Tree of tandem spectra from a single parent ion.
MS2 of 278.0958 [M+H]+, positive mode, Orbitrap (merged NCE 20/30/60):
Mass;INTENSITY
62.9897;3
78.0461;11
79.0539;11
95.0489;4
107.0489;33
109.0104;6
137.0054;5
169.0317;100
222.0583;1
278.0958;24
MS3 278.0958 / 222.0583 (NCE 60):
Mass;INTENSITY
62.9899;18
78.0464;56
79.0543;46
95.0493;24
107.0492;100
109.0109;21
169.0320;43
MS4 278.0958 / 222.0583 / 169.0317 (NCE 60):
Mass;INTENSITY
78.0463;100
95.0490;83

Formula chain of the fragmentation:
C13H16N3O2S+, minus C2H4N2 gives C11H12NO2S+, minus C3H3N gives C8H9O2S+
Formula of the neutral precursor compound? C13H15N3O2S
Structural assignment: c1ccc(S(C)(=O)=O)c(Cn2cc(C3CC3)nn2)c1
